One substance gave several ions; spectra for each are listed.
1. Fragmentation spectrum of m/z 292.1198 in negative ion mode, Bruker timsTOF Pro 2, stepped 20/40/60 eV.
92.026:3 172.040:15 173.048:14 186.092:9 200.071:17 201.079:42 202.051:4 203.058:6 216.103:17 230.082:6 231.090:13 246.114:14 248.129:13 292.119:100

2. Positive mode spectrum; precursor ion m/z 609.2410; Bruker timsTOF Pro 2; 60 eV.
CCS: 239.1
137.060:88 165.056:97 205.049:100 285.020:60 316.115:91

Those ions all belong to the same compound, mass 293.1271 from 292.1198 as [M-H]-; 293.1259 from 609.2410 as [2M+Na]+.
Formula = C15H19NO5
Fragments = from the [2M+Na]+ precursor, 316.115 C15H19NNaO5+; 205.049 C11H9O4+; 165.056 C9H9O3+; 137.060 C8H9O2+
Smiles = COc1ccc(C(=O)N2CCCCC2C(=O)O)c(OC)c1
